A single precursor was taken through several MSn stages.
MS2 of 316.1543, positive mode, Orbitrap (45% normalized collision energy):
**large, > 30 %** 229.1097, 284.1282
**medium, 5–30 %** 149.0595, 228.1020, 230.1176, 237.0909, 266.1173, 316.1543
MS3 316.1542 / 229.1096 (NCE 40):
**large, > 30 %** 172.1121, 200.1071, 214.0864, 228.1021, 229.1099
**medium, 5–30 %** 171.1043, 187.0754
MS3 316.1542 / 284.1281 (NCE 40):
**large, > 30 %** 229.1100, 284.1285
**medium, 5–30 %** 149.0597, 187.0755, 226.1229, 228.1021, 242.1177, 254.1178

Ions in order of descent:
C18H22NO4+, minus C4H7O2 gives C14H15NO2+
C18H22NO4+, minus CH4O gives C17H18NO3+
Adduct: [M+H]+
Formula: C18H21NO4
Smiles: COC1=CC23CCCN2CCc2cc4c(cc2C3C1O)OCO4
Name: Cephalotaxine
